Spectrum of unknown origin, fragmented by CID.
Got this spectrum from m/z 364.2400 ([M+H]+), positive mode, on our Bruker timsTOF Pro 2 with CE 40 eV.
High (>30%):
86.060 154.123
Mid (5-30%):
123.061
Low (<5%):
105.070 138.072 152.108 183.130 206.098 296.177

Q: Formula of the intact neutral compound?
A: C20H30FN3O2
Q: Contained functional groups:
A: amide, tertiary amine, benzene ring, morpholine, aryl fluoride
Q: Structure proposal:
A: CN(C)Cc1cc(CNC(=O)C2COCCN2C2CCCC2)ccc1F
Q: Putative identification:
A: 4-cyclopentyl-N-({3-[(dimethylamino)methyl]-4-fluorophenyl}methyl)morpholine-3-carboxamide
